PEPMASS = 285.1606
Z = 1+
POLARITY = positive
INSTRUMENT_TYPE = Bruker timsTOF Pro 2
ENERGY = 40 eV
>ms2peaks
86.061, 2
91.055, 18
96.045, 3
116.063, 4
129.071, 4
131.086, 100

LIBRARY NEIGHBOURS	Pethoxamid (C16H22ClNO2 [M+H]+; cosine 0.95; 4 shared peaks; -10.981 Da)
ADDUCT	[M+H]+
FORMULA	C17H20N2O2
FRAGMENTS	131.086 C10H11+, 129.071 C10H9+, 91.055 C7H7+
SMILES	Cc1noc(C)c1NC(=O)CC1CCCc2ccccc21
